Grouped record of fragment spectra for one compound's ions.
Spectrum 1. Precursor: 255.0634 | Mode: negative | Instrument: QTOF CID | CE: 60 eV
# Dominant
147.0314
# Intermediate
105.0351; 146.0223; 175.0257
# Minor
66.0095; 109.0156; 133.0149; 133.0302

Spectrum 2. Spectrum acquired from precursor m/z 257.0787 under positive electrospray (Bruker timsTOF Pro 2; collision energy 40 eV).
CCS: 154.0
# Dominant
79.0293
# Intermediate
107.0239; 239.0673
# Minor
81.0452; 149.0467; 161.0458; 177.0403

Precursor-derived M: 256.0707 from 255.0634 as [M-H]-, 256.0714 from 257.0787 as [M+H]+.
{"formula": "C11H8N6O2", "fragments": "from the [M-H]- precursor, 175.0257 C7H3N4O2-, 147.0314 C6H3N4O-", "smiles": "O=C(Nc1nnc(-c2ccco2)[nH]1)c1cnccn1", "name": "N-[5-(furan-2-yl)-4H-1,2,4-triazol-3-yl]pyrazine-2-carboxamide"}
